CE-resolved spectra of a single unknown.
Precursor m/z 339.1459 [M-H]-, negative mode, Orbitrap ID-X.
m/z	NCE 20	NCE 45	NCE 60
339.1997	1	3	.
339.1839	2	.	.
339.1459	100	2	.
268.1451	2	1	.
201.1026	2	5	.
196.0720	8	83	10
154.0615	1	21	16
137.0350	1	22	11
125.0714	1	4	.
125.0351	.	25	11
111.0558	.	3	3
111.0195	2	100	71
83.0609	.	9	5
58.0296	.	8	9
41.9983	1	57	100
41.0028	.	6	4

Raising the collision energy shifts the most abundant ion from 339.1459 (C18H19N4O3-) to 41.9983 (CNO-).
{"formula": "C18H20N4O3", "smiles": "C(=O)(CCc1c[nH]c2ccc(C)cc12)N1CCN2C(=O)NC(=O)C2C1"}
